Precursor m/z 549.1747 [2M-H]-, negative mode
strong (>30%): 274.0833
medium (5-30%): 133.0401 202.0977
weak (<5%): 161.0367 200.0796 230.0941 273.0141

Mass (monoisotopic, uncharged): 275.0906. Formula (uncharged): C13H13N3O4. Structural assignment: Cc1nc(C(=O)N2CCOCC2C(=O)O)ccc1C#N. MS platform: Bruker timsTOF Pro 2. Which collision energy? 20 eV. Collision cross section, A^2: 222.2.
